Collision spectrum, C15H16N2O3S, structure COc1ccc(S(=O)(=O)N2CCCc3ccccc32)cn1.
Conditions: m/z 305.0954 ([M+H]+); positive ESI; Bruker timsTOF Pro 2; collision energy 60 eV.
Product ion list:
Major (over 30%)	109.053 [C6H7NO+], 132.082 [C9H10N+]
Moderate (5 to 30%)	77.026 [C5H3N+], 80.050 [C5H6N+], 94.029 [C5H4NO+], 115.055 [C9H7+], 117.058 [C8H7N+]
Minor (up to 5%)	76.019 [C5H2N+], 78.034 [C5H4N+], 79.042 [C5H5N+], 91.054 [C7H7+], 105.070 [C8H9+], 108.045 [C6H6NO+], 130.066 [C9H8N+], 131.073 [C9H9N+]
